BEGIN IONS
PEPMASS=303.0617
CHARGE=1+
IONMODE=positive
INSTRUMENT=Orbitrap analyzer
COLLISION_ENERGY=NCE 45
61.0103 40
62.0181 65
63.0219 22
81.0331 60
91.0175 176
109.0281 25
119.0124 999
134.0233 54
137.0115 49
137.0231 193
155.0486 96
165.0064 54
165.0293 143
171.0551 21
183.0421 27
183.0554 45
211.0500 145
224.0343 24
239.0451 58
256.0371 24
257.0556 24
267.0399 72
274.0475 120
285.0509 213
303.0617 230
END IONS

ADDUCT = [M+H]+
FORMULA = C14H10N2O6
SMILES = O=C(O)c1cc(N=Nc2ccc(O)c(C(=O)O)c2)ccc1O
NAME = Olsalazine
